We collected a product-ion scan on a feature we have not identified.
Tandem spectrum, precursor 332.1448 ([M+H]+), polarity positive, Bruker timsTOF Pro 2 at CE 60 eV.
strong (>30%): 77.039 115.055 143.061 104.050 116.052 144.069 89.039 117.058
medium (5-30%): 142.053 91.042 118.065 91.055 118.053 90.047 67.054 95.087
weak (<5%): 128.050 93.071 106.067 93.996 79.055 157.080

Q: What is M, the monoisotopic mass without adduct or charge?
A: 331.1354
Q: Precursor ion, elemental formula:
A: C17H22N3O2S+
Q: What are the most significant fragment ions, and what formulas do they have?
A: 143.061 C9H7N2+; 116.052 C5H10NS+; 77.039 C6H5+
Q: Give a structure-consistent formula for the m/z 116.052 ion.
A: C5H10NS+
Q: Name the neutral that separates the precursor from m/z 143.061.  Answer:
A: C8H15NO2S
Q: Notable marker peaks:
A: 77.039 = phenyl
Q: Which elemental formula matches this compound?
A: C17H21N3O2S
Q: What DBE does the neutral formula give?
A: 9
Q: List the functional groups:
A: sulfonamide, benzene ring, pyrazole
Q: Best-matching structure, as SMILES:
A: CN(C(C1CC1)C1CC1)S(=O)(=O)c1cnn(-c2ccccc2)c1
